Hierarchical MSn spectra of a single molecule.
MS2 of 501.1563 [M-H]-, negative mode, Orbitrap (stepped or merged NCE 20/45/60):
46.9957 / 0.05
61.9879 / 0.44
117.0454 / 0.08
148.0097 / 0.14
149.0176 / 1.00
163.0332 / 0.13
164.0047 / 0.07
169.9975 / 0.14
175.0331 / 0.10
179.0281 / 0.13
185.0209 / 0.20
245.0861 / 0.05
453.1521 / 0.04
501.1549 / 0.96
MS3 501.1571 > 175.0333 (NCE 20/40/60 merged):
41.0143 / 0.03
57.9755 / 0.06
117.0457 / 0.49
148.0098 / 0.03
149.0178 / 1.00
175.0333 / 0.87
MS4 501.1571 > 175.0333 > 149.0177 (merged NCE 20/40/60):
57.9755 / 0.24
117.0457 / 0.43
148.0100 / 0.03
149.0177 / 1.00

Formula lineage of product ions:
C23H29N6OS3- -(C14H22N4OS2)-> C9H7N2S- -(C2H2)-> C7H5N2S-
Formula: C23H30N6OS3
Smiles: CSc1cc(C)nc(SC)c1NC(=O)CN1CCN(CCSc2nc3ccccc3[nH]2)CC1
